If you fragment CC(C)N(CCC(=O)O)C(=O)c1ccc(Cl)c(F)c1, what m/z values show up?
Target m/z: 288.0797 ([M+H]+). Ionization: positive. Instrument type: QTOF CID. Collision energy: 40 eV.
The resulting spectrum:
strong (>30%): 156.9855 [C7H3ClFO+]
medium (5-30%): 128.9907 [C6H3ClF+]
Collision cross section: 163.0
